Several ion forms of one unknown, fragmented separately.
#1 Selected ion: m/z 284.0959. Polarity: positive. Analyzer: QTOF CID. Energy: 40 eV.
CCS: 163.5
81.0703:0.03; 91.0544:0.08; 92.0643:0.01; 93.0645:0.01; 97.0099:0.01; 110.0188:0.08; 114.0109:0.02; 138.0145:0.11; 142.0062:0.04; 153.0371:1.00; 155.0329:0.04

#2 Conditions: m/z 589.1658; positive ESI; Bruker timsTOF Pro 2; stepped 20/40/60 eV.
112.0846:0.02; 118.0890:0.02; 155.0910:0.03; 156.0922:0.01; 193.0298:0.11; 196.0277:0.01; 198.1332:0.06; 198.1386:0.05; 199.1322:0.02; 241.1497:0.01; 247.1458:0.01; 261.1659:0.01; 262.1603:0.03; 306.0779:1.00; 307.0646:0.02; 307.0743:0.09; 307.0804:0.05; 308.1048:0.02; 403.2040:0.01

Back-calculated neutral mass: 283.0886 from 284.0959 as [M+H]+; 283.0883 from 589.1658 as [2M+Na]+.
FORMULA: C13H17NO4S
FRAGMENTS: from the [M+H]+ precursor, 153.0371 C8H9OS+, 138.0145 C7H6OS+, 110.0188 C6H6S+
SMILES: CCc1sc(C(=O)N2CCOCC2C(=O)O)cc1C
